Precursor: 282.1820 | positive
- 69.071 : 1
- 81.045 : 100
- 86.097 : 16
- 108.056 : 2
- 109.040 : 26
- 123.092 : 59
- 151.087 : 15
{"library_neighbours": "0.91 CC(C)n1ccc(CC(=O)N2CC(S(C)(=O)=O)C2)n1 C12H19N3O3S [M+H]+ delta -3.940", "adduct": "[M+H]+", "neutral_mass": "281.1739", "formula": "C14H23N3O3", "precursor_ion": "C14H24N3O3+", "fragments": "151.087 C8H11N2O+; 123.092 C7H11N2+; 109.040 C5H5N2O+; 86.097 C5H12N+; 81.045 C4H5N2+", "diagnostic_ions": "86.097 = leucine/isoleucine immonium", "smiles": "CCC(C)C(NC(=O)Cc1ccn(C(C)C)n1)C(=O)O", "instrument": "Bruker timsTOF Pro 2", "collision_energy": "40 eV", "ccs": "171.7"}
